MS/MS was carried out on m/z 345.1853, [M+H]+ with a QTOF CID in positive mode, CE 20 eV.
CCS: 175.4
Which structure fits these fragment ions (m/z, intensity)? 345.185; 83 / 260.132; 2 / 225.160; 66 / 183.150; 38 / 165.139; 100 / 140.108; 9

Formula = C16H28N2O4S
Precursor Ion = C16H29N2O4S+
Fragments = 225.160 C12H21N2O2+, 183.150 C10H19N2O+, 165.139 C10H17N2+, 140.108 C8H14NO+
Smiles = CC(C)(C)S(=O)(=O)CC(=O)N1CCCCC1CN1CCCC1=O
